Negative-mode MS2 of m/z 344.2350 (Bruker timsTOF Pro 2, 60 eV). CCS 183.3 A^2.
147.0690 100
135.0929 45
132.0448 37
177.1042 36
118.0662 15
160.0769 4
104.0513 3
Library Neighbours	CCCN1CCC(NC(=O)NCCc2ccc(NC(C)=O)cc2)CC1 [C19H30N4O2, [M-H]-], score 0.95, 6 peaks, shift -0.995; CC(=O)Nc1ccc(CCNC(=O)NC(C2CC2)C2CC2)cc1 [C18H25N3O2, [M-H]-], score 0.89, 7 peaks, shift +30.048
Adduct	[M-H]-
Formula	C20H31N3O2
Fragments	177.1042 C10H13N2O-; 160.0769 C10H10NO-; 147.0690 C9H9NO-; 135.0929 C8H11N2-; 132.0448 C8H6NO-; 118.0662 C8H8N-
Rdbe	7
Smiles	CC(=O)Nc1ccc(CCNC(=O)NC2CCC(C)(C)CC2C)cc1
